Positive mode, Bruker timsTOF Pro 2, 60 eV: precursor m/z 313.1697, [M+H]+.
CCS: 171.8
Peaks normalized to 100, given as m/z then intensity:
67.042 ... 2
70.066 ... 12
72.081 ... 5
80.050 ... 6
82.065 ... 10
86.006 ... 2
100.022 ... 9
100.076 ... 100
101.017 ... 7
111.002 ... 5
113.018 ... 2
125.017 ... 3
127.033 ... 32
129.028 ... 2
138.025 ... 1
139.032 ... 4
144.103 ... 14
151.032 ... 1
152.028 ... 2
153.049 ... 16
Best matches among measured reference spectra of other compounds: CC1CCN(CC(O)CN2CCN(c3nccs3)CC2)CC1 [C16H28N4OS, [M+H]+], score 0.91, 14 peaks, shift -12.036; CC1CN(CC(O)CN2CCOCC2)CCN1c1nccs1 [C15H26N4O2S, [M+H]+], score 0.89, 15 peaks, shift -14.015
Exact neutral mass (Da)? 312.1620
Neutral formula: C14H24N4O2S
Which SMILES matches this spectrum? OC(CN1CCOCC1)CN1CCN(c2nccs2)CC1
